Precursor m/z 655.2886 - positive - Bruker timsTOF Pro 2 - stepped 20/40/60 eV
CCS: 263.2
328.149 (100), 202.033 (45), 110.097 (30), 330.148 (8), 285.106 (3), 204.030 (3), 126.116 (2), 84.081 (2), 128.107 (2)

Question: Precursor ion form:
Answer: [2M+H]+
Question: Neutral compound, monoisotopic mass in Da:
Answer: 327.1405
Question: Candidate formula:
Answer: C18H21N3OS
Question: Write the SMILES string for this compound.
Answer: C1C(N2CCCC2)CN1C(=O)c1ccc(-c2csc(C)n2)cc1
